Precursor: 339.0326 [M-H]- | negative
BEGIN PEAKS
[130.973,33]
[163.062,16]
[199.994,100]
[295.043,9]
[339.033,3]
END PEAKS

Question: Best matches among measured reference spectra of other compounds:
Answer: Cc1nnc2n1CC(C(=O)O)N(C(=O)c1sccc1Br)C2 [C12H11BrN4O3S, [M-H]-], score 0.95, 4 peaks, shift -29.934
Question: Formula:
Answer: C13H13ClN4O3S
Question: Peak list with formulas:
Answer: 199.994 C8H7ClNOS-, 163.062 C7H7N4O-, 130.973 C5H4ClS-
Question: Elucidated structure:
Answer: Cc1csc(C(=O)N2Cc3nnc(C)n3CC2C(=O)O)c1Cl
Question: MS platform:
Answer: Bruker timsTOF Pro 2
Question: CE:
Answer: 20 eV
Question: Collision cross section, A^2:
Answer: 176.8
